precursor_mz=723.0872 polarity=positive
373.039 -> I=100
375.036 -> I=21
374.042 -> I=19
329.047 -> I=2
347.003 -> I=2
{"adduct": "[2M+Na]+", "neutral_mass": "350.0492", "formula": "C16H15ClN2O3S", "precursor_ion": "C32H30Cl2N4NaO6S2+", "instrument": "Bruker timsTOF Pro 2", "collision_energy": "20/40/60 eV combined", "ccs": "247.9"}
